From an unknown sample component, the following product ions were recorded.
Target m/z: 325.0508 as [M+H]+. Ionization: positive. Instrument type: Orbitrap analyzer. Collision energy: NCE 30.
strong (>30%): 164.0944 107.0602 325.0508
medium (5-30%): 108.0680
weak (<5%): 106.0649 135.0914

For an [M+H]+ ion, the uncharged species has mass 325.0508 - 1.0073 = 324.0435 Da.
54 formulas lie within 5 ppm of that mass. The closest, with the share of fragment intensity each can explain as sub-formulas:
C9H11F2N4O5P 0.0 ppm, 100%
C10H11ClF2N4O4 -0.5 ppm, 100%
C15H14Cl2N2O2 +0.9 ppm, 100%
C8H14Cl2N8S -1.2 ppm, 100%
C14H14ClN2O3P +1.4 ppm, 100%
Fragments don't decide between C15H14Cl2N2O2 and C8H14Cl2N8S here. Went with C15H14Cl2N2O2 (+0.9 ppm, RDBE 9).
Key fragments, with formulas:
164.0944 C9H12N2O+, loss of C6H3Cl2O
135.0914 C8H11N2+, loss of C7H4Cl2O2
108.0680 C6H8N2+, loss of C9H7Cl2O2
107.0602 C6H7N2+, loss of C9H8Cl2O2
Structural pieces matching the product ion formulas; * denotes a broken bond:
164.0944 *C(C)C(=O)NCc1ccncc1
108.0680 *NCc1ccncc1
107.0602 *NCc1ccncc1
Final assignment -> 2-(2,4-dichlorophenoxy)-N-(pyridin-4-ylmethyl)propanamide, C15H14Cl2N2O2, CC(Oc1ccc(Cl)cc1Cl)C(=O)NCc1ccncc1
